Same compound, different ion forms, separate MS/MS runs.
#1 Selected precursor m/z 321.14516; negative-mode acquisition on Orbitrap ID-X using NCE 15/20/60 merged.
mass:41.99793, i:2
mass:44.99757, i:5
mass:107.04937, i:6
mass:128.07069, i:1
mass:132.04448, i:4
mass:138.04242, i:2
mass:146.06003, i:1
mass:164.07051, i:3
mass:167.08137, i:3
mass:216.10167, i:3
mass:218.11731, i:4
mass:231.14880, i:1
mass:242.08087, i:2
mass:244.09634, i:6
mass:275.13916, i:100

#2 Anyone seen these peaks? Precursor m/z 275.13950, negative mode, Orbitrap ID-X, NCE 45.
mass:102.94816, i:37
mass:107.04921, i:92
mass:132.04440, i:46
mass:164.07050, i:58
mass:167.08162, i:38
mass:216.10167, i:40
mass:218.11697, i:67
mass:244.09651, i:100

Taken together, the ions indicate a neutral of 276.1470 from 321.14516 as [M+HCOO]-; 276.1468 from 275.13950 as [M-H]-.
Question: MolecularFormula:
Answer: C15H20N2O3
Question: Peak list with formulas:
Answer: from the [M-H]- precursor, 244.09651 C14H14NO3-, 218.11697 C13H16NO2-, 164.07050 C9H10NO2-, 132.04440 C8H6NO-, 107.04921 C7H7O-
Question: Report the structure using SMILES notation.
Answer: CNC(=O)C1CCCCN1C(=O)c1ccc(C)c(O)c1
